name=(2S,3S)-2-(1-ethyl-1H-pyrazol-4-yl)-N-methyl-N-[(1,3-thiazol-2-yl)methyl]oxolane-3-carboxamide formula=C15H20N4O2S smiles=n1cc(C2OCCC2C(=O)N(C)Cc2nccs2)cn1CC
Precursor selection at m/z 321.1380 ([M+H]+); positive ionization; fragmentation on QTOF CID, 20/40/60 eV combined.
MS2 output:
m/z	intensidad
225.0698	0.48
193.0976	1.00
147.0920	0.16
129.0486	0.73
109.0763	0.27
98.0062	0.54
97.0288	0.94
86.0058	0.68
